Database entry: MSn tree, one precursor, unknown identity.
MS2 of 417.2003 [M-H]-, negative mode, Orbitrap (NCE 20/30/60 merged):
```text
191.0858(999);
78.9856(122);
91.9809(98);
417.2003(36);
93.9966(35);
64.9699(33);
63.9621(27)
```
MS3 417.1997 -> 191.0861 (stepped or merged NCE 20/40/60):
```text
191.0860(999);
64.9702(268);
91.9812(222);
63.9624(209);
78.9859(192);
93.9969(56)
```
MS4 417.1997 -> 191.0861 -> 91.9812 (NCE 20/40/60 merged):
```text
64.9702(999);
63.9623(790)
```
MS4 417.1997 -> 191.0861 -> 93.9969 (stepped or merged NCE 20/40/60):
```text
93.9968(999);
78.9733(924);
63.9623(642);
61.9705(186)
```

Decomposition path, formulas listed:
C18H33N4O3S2- -(C11H18N2OS)-> C7H15N2O2S- -(C6H13N)-> CH2NO2S-
C18H33N4O3S2- -(C11H18N2OS)-> C7H15N2O2S- -(C6H11N)-> CH4NO2S-
1. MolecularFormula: C18H34N4O3S2
2. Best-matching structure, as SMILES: C1CCC(CNS(C)(=O)=O)N(C(=O)NCC2(N3CCSCC3)CCCC2)C1
